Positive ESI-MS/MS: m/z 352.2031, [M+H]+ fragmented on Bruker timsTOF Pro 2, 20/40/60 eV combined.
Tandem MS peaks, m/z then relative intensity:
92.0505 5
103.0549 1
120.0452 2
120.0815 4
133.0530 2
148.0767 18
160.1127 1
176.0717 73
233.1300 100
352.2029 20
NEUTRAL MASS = 351.1947
PRECURSOR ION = C21H26N3O2+
FRAGMENTS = 233.1300 C13H17N2O2+, 176.0717 C10H10NO2+, 148.0767 C9H10NO+
FORMULA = C21H25N3O2
RDBE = 11
GROUPS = amide, aniline nitrogen, benzene ring
SMILES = c12ccccc1CCN2C(C)CNC(=O)c1cccc(NC(=O)CC)c1
NAME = N-[2-(2,3-dihydro-1H-indol-1-yl)propyl]-3-propanamidobenzamide
